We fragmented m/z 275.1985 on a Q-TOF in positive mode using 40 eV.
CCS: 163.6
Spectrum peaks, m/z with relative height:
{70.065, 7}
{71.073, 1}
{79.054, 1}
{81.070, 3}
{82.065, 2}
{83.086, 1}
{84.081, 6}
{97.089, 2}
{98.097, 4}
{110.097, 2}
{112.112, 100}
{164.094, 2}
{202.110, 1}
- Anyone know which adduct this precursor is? [M+H]+
- Exact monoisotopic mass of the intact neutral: 274.1906
- Candidate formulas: C16H25F3 (+1.4 ppm), C11H23FN6O (-1.9 ppm), C14H22N6 (+2.3 ppm), C13H26N2O4 (+7.2 ppm), C18H26O2 (-7.5 ppm); 6 CHNOPSFCl formulas within 10 ppm
- Formula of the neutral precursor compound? C14H22N6
- Resolved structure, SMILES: CCn1cnc2c(NCC3CCC(C)N3C)ncnc21
